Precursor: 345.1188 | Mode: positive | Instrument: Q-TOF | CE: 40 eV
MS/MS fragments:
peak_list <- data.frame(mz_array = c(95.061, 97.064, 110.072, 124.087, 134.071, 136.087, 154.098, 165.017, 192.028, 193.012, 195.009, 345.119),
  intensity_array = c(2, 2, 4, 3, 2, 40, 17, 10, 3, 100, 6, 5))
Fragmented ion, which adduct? [M+H]+. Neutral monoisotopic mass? 344.1107. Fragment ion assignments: 193.012 C10H6FOS+; 165.017 C9H6FS+; 136.087 C7H10N3+; 110.072 C5H8N3+. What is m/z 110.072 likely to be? C5H8N3+. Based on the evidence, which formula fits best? C17H17FN4OS. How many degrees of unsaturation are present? 11. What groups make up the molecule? amide, benzene ring, thiophene, aryl fluoride. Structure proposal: n1nc(C)n2c1CCC(NC(=O)c1sc3cccc(F)c3c1C)C2.
